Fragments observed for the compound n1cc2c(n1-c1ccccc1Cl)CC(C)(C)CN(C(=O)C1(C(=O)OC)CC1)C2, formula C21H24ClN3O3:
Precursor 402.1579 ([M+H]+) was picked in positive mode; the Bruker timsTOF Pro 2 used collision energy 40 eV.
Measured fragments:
| Ion m/z | rel. int. |
| --- | --- |
| 95.014 | 11.1 |
| 97.030 | 2.4 |
| 127.040 | 30.3 |
| 143.074 | 4.8 |
| 169.077 | 3.2 |
| 170.085 | 100.0 |
| 178.043 | 2.3 |
| 205.054 | 85.7 |
| 247.101 | 3.3 |
| 259.101 | 8.9 |
| 274.112 | 13.2 |
| 276.127 | 2.1 |
| 302.107 | 4.3 |
| 370.134 | 6.8 |
| 402.160 | 17.1 |
Collision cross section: 191.6
